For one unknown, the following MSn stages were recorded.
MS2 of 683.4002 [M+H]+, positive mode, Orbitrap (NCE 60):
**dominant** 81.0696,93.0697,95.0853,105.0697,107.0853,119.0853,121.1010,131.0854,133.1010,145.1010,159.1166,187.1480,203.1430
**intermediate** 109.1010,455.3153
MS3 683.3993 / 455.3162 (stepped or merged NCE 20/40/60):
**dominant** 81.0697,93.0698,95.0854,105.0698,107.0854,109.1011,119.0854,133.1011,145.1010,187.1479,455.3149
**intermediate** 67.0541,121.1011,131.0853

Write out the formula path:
C36H59O12+, minus C7H16O8 gives C29H43O4+
1. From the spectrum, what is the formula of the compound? C36H58O12
2. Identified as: 3-O-beta-D-Glucopyranosylplatycodigenin
3. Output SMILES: CC1(C)CCC2(C(=O)O)C(O)CC3(C)C(=CCC4C5(C)CC(O)C(OC6OC(CO)C(O)C(O)C6O)C(CO)(CO)C5CCC43C)C2C1
